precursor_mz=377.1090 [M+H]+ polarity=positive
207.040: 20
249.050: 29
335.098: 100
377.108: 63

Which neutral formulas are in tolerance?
C12H21ClN8S2 (-0.5 ppm), C18H23Cl2FO3 (+2.4 ppm), C17H17FN4O3S (+3.1 ppm), C13H21Cl2F3N4O (-7.3 ppm), C18H20ClF3O3 (-9.5 ppm); 143 CHNOPSFCl formulas within 10 ppm
Which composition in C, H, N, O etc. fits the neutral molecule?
C17H17FN4O3S
Which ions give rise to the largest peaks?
335.098 C15H16FN4O2S+, 249.050 C12H10FN2OS+, 207.040 C10H8FN2S+
Give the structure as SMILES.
CC(=O)N(c1ccc(F)cc1)c1nc(Cn2c(C(C)C)noc2=O)cs1
Instrument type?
Bruker timsTOF Pro 2
CE:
20 eV
Collision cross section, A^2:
182.4
